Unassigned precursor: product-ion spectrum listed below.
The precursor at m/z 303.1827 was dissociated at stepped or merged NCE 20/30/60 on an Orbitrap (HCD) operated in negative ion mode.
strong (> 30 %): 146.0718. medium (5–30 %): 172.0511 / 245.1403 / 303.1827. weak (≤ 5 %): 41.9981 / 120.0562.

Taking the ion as [M-H]-, the neutral mass is 303.1827 + 1.0073 = 304.1900 Da.
Neutral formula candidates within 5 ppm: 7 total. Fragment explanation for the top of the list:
C16H24N4O2 +0.2 ppm, 100%
C16H32OS2 +1.7 ppm, 6%
C11H25ClN8 +3.0 ppm, 12%
Discriminating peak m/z 41.9981: C16H24N4O2 explains as CNO-; C11H25ClN8 has no candidate.
C16H24N4O2 was retained as the molecular formula: +0.2 ppm, RDBE 7, best fragment agreement.
Formulas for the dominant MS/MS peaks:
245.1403 C13H17N4O-, loss of C3H6O
172.0511 C9H6N3O-, loss of C7H17NO
146.0718 C8H8N3-, loss of C8H15NO2
41.9981 CNO-, loss of C15H23N3O; cyanate
Structural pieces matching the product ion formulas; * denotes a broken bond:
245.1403 *CN(CCC)C(=O)Nc1ccn2cc(C)nc2c1
172.0511 *C(=O)Nc1ccn2cc(C)nc2c1
146.0718 *Nc1ccn2cc(C)nc2c1
Our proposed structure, CCCN(CC(C)(C)O)C(=O)Nc1ccn2cc(C)nc2c1, matches the formula C16H24N4O2.
